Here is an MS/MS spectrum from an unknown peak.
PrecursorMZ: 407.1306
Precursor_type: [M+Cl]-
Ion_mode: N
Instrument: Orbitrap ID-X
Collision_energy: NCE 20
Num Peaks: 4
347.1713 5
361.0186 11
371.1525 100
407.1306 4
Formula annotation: C19H21FN4O3
Annotated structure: O=C(Nc1ccc(Oc2ccc(F)cc2)nc1)N1CCN2CCOCC2C1
